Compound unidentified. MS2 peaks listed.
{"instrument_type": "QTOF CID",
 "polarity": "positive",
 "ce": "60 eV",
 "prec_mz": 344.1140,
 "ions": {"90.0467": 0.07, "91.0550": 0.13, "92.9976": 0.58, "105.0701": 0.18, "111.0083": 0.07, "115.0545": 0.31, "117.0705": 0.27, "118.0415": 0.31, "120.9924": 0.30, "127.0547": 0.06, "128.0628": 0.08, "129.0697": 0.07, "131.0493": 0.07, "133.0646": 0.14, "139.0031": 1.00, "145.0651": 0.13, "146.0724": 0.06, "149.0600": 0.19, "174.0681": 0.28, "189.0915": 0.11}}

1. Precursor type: [M+H]+
2. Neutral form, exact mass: 343.1056
3. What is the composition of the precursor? C18H18NO6+
4. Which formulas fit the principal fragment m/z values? 139.0031 C6H3O4+; 115.0545 C9H7+; 92.9976 C5HO2+
5. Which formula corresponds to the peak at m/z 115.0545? C9H7+
6. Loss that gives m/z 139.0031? C12H15NO2
7. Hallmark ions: 91.0550 = benzyl/tropylium
8. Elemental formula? C18H17NO6
9. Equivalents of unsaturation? 11
10. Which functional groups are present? carboxylic acid; amide; benzene ring; pyrrolidine; furan
11. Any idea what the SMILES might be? O=C(O)c1coc(C(=O)N2CCCC2c2ccc3c(c2)OCCO3)c1
